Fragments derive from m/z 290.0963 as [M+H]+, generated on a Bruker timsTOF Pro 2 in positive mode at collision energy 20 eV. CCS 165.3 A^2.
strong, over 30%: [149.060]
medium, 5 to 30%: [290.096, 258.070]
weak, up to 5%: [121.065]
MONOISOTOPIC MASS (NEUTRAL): 289.0885. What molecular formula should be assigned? C14H15N3O2S. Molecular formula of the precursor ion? C14H16N3O2S+. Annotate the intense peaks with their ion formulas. 258.070 C13H12N3OS+; 149.060 C9H9O2+; 121.065 C8H9O+. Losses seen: CH4O (methanol) to 258.070. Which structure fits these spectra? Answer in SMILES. COC(=O)c1ccc(CSc2nnc(C3CC3)[nH]2)cc1.
